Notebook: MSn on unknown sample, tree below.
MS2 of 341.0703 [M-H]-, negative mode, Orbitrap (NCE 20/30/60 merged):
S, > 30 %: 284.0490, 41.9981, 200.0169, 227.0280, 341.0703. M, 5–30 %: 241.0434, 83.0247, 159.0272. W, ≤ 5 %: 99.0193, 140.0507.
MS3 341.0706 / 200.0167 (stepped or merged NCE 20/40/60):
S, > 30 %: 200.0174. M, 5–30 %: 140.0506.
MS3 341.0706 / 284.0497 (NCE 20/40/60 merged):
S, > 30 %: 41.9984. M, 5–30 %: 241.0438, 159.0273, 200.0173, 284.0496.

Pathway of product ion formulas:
C16H13N4O3S-, minus C2H3NO gives C14H10N3O2S-
Formula	C16H14N4O3S
Name	N-(methylcarbamoyl)-2-(4-oxo-6-phenylthieno[2,3-d]pyrimidin-3-yl)acetamide
Smiles	CNC(=O)NC(=O)Cn1cnc2sc(-c3ccccc3)cc2c1=O
